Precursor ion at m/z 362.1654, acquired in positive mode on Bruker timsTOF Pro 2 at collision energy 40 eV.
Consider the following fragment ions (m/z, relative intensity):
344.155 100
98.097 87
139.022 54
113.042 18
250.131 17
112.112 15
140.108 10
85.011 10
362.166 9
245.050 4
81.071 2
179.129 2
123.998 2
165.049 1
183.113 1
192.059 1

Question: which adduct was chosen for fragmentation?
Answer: [M+H]+
Question: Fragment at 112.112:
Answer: C7H14N+
Question: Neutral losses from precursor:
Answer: H2O (water) to 344.155
Question: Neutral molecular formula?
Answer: C17H23N5O2S
Question: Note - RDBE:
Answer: 9
Question: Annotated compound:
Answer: N-{1-[2-(azepan-1-yl)-2-oxoethyl]-1H-1,2,4-triazol-3-yl}-5-ethylthiophene-2-carboxamide
Question: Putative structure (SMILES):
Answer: CCc1ccc(C(=O)Nc2ncn(CC(=O)N3CCCCCC3)n2)s1
